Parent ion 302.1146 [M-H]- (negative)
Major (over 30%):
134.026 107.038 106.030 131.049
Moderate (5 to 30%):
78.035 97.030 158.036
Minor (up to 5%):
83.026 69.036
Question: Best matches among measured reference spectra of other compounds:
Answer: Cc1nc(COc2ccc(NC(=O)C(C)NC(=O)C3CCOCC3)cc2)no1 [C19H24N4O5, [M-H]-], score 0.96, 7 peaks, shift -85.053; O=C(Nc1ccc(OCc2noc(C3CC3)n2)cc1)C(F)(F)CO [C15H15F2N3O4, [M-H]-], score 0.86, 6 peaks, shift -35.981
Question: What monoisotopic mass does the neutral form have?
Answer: 303.1219
Question: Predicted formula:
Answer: C15H17N3O4
Question: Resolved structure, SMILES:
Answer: Cc1nc(COc2ccc(NC(=O)C3(O)CCC3)cc2)no1
Question: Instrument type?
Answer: Bruker timsTOF Pro 2
Question: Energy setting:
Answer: 60 eV
Question: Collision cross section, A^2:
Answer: 190.8
